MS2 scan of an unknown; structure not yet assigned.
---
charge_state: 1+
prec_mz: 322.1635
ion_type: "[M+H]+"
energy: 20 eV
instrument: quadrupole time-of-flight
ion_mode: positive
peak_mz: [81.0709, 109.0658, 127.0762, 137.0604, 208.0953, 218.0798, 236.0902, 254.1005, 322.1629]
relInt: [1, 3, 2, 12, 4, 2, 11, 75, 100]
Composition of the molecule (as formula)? C15H22F3NO3
What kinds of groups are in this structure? carboxylic acid, amide, trifluoromethyl
Best-matching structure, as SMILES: O=C(O)C1CCC(C(=O)N(CC2CCC2)CC(F)(F)F)CC1
